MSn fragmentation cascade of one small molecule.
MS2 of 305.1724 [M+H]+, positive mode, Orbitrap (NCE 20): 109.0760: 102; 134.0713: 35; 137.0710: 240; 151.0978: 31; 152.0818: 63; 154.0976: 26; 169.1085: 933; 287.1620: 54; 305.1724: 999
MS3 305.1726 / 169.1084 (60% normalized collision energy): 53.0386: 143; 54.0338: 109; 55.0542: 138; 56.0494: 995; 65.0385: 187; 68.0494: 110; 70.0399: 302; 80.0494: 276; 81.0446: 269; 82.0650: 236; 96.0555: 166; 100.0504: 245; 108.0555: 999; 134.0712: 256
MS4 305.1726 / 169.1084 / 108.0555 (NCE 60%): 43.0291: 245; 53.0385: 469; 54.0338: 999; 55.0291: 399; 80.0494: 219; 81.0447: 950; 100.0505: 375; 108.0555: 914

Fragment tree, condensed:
C14H21N6O2+, minus C7H8N2O gives C7H13N4O+, minus C2H7NO gives C5H6N3+
Neutral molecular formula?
C14H20N6O2
Translate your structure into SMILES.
Cc1cc(C)n(CC(=O)NCC2CCC(c3ncn[nH]3)O2)n1
